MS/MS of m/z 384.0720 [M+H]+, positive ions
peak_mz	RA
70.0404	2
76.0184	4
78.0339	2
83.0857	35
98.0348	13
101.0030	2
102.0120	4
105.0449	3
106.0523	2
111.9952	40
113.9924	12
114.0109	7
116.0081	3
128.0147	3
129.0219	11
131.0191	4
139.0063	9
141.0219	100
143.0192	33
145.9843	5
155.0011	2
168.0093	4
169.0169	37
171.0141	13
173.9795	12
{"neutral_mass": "383.0641", "formula": "C15H18ClN5OS2", "fragments": "173.9795 C4H4N3OS2+; 169.0169 C7H6ClN2O+; 141.0219 C6H6ClN2+; 111.9952 C5H3ClN+; 83.0857 C6H11+", "name": "N-(5-chloropyridin-2-yl)-2-{[5-(cyclohexylamino)-1,3,4-thiadiazol-2-yl]sulfanyl}acetamide", "smiles": "O=C(CSc1nnc(NC2CCCCC2)s1)Nc1ccc(Cl)cn1", "instrument": "Bruker timsTOF Pro 2", "collision_energy": "60 eV", "ccs": "194.2"}
